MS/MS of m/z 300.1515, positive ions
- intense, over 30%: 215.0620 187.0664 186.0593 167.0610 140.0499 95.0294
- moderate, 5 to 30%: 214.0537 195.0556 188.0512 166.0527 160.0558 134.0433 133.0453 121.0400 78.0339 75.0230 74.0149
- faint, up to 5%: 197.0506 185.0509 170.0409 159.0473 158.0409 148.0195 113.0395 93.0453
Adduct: [M+H]+
Neutral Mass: 299.1434
Candidate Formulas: C17H18FN3O (+2.8 ppm), C12H24F2NO3P (-6.6 ppm), C13H24ClF2NO2 (-7.2 ppm), C10H15F2N9 (+7.9 ppm); 24 CHNOPSFCl formulas within 10 ppm
Formula: C17H18FN3O
Precursor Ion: C17H19FN3O+
Fragments: 215.0620 C12H8FN2O+, 186.0593 C11H7FN2+, 95.0294 C6H4F+
Rdbe: 10
Smiles: CC1(C)CCN1C(=O)c1cccnc1Nc1cccc(F)c1
Instrument: Bruker timsTOF Pro 2
Collision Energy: 60 eV
Ccs: 174.8
